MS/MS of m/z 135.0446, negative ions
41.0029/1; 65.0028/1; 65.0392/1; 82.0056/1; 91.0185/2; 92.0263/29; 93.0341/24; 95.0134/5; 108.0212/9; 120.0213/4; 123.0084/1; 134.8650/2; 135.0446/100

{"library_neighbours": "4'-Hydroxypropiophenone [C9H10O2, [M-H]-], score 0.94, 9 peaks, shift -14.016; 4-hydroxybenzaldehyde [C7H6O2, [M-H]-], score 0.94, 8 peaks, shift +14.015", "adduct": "[M-H]-", "formula": "C8H8O2", "rdbe": "5", "class": "Organic oxygen compounds > Organooxygen compounds > Carbonyl compounds", "name": "4'-Hydroxyacetophenone", "smiles": "CC(=O)c1ccc(O)cc1", "reported_from": "Picea abies, Dysoxylum lenticellare, Artemisia herba-alba and others", "instrument": "Orbitrap ID-X", "collision_energy": "NCE 20/45/60 merged"}
